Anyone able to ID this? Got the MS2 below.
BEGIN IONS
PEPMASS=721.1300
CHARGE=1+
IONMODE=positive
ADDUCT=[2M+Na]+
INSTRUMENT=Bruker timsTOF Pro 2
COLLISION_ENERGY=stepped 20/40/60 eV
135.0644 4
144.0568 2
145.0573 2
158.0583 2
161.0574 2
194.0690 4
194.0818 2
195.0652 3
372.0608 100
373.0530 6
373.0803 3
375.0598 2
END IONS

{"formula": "C16H13F2N3O2S", "groups": "aniline nitrogen; nitrile; sulfonamide; benzene ring; aryl fluoride", "smiles": "N#Cc1ccc(NC2CC2)c(NS(=O)(=O)c2c(F)cccc2F)c1"}
